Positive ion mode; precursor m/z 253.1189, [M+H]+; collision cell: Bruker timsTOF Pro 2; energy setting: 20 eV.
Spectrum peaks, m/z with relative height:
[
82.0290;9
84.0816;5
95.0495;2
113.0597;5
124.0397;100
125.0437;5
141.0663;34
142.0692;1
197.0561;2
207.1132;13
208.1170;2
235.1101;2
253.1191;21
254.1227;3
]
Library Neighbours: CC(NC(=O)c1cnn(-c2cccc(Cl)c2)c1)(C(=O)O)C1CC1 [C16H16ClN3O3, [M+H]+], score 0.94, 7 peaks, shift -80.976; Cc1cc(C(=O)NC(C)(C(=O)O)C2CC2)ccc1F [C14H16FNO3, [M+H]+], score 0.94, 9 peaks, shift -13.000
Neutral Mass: 252.1110
Candidate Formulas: C12H22ClFS (+0.6 ppm), C12H16N2O4 (+2.4 ppm), C15H15F3 (-3.8 ppm), C7H17ClN6O2 (+5.8 ppm); 14 CHNOPSFCl formulas within 10 ppm
Formula: C12H16N2O4
Fragments: 207.1132 C11H15N2O2+; 141.0663 C6H9N2O2+; 124.0397 C6H6NO2+; 113.0597 C6H9O2+; 82.0290 C4H4NO+
Smiles: C=C(C)CC(NC(=O)c1c(C)noc1C)C(=O)O
